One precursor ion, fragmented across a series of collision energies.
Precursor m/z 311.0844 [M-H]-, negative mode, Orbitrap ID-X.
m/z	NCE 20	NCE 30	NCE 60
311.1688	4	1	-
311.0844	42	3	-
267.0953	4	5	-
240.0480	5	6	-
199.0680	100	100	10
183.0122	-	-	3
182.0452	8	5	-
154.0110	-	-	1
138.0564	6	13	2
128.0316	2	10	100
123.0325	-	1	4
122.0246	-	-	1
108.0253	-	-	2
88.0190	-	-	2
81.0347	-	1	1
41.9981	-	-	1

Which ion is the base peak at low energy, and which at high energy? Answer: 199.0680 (C12H8FN2-) and 128.0316 (C6H4F2N-), respectively.
1. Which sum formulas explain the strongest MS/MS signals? 199.0680 C12H8FN2-; 138.0564 C7H8NO2-; 128.0316 C6H4F2N-
2. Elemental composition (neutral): C14H14F2N2O4
3. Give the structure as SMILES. CN(CC(=O)Nc1cc(F)cc(F)c1)C(=O)C1CC1C(=O)O
